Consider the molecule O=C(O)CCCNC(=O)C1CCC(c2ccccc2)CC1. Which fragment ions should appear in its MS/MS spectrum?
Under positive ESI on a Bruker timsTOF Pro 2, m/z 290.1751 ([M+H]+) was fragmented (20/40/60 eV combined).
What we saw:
-----
- 79.055, 2 C6H7+
- 81.070, 10 C6H9+
- 86.060, 20 C4H8NO+
- 87.044, 4 C4H7O2+
- 91.055, 100 C7H7+
- 104.071, 11 C4H10NO2+
- 115.055, 3 C9H7+
- 117.070, 7 C9H9+
- 159.117, 47 C12H15+
- 187.112, 3 C13H15O+
- 290.175, 4 C17H24NO3+
-----
